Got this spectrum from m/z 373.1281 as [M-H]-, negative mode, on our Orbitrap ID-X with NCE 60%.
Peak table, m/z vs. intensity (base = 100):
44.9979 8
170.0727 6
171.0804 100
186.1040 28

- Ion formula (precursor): C19H16F3N4O-
- For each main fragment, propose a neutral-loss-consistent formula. 186.1040 C11H12N3-; 170.0727 C10H8N3-
- Suggest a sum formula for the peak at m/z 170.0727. C10H8N3-
- MolecularFormula: C19H17F3N4O
- Which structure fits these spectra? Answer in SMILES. Cc1nn(C)c(NC(=O)NCc2cc(F)c(F)c(F)c2)c1-c1ccccc1
- Name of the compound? 3-(1,3-dimethyl-4-phenyl-1H-pyrazol-5-yl)-1-[(3,4,5-trifluorophenyl)methyl]urea
